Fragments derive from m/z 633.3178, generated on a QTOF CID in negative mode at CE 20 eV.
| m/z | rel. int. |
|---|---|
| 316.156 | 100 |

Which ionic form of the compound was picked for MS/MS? [2M-H]-. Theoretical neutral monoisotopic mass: 317.1627. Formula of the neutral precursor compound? C18H23NO4. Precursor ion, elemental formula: C36H45N2O8-.
